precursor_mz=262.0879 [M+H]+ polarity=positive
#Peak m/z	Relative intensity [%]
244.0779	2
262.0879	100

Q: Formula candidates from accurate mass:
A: C6H14ClF2N5O2 (+0.8 ppm), C7H18ClFN3O2P (-1.1 ppm), C9H15F4NOS (-1.6 ppm), C14H12FNO3 (+1.9 ppm), C11H17Cl2N3 (+2.6 ppm); 12 CHNOPSFCl formulas within 5 ppm
Q: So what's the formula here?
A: C14H12FNO3
Q: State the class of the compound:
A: Quinolines and derivatives / Quinoline carboxylic acids
Q: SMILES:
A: CC1CCc2cc(F)cc3c(=O)c(C(=O)O)cn1c23
Q: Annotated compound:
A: flumequine
Q: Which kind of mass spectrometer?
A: Orbitrap ID-X
Q: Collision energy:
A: NCE 20
